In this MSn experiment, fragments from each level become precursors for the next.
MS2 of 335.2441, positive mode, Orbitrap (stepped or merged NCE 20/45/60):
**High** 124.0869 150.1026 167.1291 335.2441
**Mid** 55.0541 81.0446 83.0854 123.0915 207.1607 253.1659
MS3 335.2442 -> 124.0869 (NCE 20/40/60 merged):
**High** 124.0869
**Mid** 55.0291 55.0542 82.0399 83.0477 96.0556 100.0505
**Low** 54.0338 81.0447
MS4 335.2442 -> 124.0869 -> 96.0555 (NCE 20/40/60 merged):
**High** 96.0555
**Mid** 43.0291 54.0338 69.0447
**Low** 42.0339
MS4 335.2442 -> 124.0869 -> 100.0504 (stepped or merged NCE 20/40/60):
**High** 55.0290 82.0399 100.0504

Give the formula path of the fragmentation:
C18H31N4O2+ -(C12H21NO2)-> C6H10N3+ -(C2H4)-> C4H6N3+
{"adduct": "[M+H]+", "formula": "C18H30N4O2", "smiles": "CCC(OC1CCCCC1)C(=O)NC(C)c1nnc2n1CCCC2"}
